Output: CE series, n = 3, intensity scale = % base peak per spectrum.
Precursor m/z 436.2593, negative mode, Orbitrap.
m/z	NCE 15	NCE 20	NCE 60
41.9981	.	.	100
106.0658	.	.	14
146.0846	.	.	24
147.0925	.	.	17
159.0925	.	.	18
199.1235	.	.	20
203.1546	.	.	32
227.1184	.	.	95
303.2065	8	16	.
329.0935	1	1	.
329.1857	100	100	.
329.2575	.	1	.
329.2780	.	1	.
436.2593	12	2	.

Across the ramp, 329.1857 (C19H25N2O3-) is the base peak at the low end and 41.9981 (CNO-) at the high end.
Precursor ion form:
[M-H]-
What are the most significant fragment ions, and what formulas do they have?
329.1857 C19H25N2O3-, 303.2065 C18H27N2O2-, 227.1184 C14H15N2O-, 203.1546 C13H19N2-, 199.1235 C13H15N2-, 106.0658 C7H8N-, 41.9981 CNO-
Identify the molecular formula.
C26H35N3O3
Chemotaxonomic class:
N-phenylureas
Structure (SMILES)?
Cc1ccc(NC(=O)Nc2cc(C3CC3C(=O)O)ccc2N(CC(C)C)CC(C)C)cc1
Compound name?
IDO-IN-4
